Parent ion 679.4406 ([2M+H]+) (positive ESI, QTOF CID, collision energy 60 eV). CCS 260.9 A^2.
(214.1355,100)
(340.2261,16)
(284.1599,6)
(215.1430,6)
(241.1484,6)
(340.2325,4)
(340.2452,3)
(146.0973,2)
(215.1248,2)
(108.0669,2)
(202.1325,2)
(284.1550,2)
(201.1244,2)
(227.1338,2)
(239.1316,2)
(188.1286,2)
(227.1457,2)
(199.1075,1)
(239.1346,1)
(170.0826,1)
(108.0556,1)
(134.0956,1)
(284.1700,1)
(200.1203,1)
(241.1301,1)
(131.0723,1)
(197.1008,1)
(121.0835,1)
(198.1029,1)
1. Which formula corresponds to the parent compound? C18H25N7
2. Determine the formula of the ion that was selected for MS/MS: C36H51N14+
3. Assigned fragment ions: 340.2261 C18H26N7+; 284.1599 C14H18N7+; 214.1355 C13H16N3+
4. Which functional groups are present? benzene ring, pyrazole
5. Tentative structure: Cc1ccc(C)c(-n2ncc(NCc3nnnn3C(C)(C)C)c2C)c1
